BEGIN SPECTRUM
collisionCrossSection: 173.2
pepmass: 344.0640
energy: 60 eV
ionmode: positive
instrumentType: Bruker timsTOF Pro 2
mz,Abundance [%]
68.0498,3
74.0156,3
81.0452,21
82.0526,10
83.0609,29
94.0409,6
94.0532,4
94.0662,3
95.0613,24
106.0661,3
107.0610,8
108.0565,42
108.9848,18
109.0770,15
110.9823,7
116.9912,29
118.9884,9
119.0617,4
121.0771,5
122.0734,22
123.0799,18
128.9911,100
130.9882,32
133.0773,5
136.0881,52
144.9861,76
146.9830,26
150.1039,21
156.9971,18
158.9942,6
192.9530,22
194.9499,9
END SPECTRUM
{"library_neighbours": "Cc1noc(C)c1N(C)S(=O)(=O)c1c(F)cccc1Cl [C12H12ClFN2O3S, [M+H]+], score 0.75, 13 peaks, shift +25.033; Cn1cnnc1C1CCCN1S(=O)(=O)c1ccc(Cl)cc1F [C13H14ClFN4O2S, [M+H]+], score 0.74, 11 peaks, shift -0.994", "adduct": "[M+H]+", "formula": "C14H15ClFN3O2S", "fragments": "192.9530 C6H3ClFO2S+; 83.0609 C4H7N2+; 81.0452 C4H5N2+", "groups": "sulfonamide, benzene ring, pyrrolidine, pyrazole, aryl fluoride, aryl chloride", "smiles": "c1(F)cc(Cl)ccc1S(=O)(=O)N1CCCC1c1ccnn1C"}
